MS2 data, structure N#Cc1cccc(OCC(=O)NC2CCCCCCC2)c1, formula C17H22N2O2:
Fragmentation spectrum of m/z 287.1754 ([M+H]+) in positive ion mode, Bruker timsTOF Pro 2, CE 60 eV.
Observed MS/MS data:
Ion at 74.0154, int. 20 [C6H2+] | Ion at 75.0236, int. 71 [C6H3+] | Ion at 76.0186, int. 22 [C5H2N+] | Ion at 77.0391, int. 65 [C6H5+] | Ion at 102.0343, int. 1000 [C7H4N+] | Ion at 104.0499, int. 103 [C7H6N+] | Ion at 120.0447, int. 47 [C7H6NO+] | Ion at 130.0406, int. 162
Ion at 132.0446, int. 52 [C8H6NO+]
Collision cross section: 180.5
